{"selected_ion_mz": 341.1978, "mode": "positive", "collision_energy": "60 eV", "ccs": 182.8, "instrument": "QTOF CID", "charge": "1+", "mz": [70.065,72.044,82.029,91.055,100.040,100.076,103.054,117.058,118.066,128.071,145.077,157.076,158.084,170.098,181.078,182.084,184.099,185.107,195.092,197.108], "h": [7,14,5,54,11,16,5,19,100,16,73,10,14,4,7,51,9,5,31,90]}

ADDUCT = [M+H]+
FORMULA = C19H24N4O2
SMILES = CCNC(=O)CCC(=O)N1CCCC1c1nc(-c2ccccc2)c[nH]1
